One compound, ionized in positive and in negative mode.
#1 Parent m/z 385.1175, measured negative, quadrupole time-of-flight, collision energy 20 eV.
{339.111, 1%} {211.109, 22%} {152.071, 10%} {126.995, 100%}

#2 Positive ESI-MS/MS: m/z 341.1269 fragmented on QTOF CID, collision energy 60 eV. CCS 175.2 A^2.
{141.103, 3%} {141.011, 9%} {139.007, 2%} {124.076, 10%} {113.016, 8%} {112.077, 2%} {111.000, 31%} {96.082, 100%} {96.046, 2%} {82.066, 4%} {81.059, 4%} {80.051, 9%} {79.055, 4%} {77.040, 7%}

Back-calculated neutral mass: 340.1193 from 385.1175 as [M+HCOO]-; 340.1196 from 341.1269 as [M+H]+.
FORMULA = C16H21ClN2O4
FRAGMENTS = from the [M+H]+ precursor, 141.011 C7H6ClO+; 124.076 C7H10NO+; 111.000 C6H4Cl+; 96.082 C6H10N+; 80.051 C5H6N+
SMILES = NC(=O)CC1(O)CCCN(C(=O)CCOc2ccc(Cl)cc2)C1
